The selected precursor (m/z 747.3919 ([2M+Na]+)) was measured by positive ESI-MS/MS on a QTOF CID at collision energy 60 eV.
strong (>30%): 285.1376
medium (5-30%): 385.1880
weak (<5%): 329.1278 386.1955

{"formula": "C20H27FN2O3", "smiles": "CC(C)(C)OC(=O)NC1CCCN(C(=O)C2(c3cccc(F)c3)CC2)C1"}
